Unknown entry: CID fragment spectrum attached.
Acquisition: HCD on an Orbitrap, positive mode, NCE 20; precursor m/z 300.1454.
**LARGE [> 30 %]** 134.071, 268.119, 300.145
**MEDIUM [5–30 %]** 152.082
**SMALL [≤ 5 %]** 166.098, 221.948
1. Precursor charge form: [M+H]+
2. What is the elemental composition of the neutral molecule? C15H17N5O2
3. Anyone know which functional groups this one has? methoxy; aniline nitrogen; benzene ring
4. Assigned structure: COCc1nc2n(n1)CC(Nc1nc3ccccc3o1)CC2
